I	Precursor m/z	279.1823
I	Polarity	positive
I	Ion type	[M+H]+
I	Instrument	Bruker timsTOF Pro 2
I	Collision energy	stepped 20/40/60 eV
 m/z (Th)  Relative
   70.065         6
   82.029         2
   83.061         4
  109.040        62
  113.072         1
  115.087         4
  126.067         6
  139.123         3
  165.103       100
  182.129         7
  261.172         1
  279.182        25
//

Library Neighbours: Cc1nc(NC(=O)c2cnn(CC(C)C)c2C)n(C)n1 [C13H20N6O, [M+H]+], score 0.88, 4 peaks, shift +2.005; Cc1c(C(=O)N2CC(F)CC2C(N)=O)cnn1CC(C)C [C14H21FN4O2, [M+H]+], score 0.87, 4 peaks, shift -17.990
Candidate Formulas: C14H22N4O2 (+2.7 ppm), C14H30OS2 (+4.4 ppm), C13H26O6 (+7.5 ppm), C11H26N4O2S (-9.4 ppm); 8 CHNOPSFCl formulas within 10 ppm
Formula: C14H22N4O2
Smiles: CCCCn1cc(C(=O)NC2CCCNC2=O)c(C)n1
